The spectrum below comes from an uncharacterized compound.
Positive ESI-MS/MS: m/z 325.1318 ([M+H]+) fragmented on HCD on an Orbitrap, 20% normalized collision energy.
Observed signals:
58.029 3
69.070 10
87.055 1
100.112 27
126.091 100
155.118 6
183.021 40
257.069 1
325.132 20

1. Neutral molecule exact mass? 324.1241
2. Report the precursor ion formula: C16H22ClN2O3+
3. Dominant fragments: 183.021 C9H8ClO2+, 126.091 C7H12NO+, 100.112 C6H14N+
4. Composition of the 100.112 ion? C6H14N+
5. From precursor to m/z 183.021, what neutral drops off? C7H14N2O
6. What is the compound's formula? C16H21ClN2O3
7. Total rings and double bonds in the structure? 7
8. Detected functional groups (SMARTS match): urea; benzene ring; aryl chloride
9. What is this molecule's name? 1-[(8-chloro-2,3-dihydro-1,4-benzodioxin-6-yl)methyl]-3-cyclopentyl-3-methylurea
10. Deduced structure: CN(C(=O)NCc1cc(Cl)c2c(c1)OCCO2)C1CCCC1
